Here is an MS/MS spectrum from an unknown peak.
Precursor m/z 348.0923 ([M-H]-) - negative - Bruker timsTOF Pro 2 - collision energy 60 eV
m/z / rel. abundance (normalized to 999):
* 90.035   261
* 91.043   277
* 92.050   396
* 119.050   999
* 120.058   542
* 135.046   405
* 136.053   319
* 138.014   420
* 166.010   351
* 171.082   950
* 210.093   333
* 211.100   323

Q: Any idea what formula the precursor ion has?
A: C17H18NO5S-
Q: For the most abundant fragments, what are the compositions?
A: 138.014 C7H6OS-, 120.058 C8H8O-, 119.050 C8H7O-
Q: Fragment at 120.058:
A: C8H8O-
Q: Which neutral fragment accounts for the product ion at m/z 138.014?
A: C10H12NO4
Q: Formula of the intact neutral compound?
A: C17H19NO5S
Q: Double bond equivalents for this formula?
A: 9
Q: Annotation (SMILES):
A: O=C(O)c1ccc(NS(=O)(=O)c2ccc(OCC)c(C)c2C)cc1
Q: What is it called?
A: 4-(4-ethoxy-2,3-dimethylbenzenesulfonamido)benzoic acid
